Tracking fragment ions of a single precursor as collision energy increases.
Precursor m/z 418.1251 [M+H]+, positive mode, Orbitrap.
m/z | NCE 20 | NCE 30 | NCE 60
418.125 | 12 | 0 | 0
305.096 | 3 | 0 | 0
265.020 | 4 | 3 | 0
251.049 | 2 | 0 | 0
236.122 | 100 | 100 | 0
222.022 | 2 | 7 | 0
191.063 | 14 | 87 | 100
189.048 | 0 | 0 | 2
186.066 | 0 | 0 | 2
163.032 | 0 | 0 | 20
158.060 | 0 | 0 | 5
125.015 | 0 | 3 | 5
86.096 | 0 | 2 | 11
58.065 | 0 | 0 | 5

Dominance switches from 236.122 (C12H18N3S+) to 191.063 (C10H11N2S+) across the collision energy range.
formula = C20H23N3O3S2
smiles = CN(C)CCCN(C(=O)CS(=O)(=O)c1ccccc1)c1nc2ccccc2s1
